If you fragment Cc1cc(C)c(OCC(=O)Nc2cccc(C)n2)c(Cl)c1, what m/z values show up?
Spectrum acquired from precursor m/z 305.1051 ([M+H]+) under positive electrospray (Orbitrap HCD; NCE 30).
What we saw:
150.079;100 [C8H10N2O+] | 108.068;77 [C6H8N2+] | 161.060;25 [C10H9O2+] | 149.071;23 [C8H9N2O+] | 305.106;21 [C16H18ClN2O2+] | 135.055;17 [C7H7N2O+] | 109.076;7 [C6H9N2+] | 121.076;7 [C7H9N2+] | 169.042;6 [C9H10ClO+] | 135.080;6 [C9H11O+] | 269.129;4 [C16H17N2O2+] | 133.065;3 [C9H9O+] | 287.095;3 [C16H16ClN2O+] | 251.118;2 [C16H15N2O+]
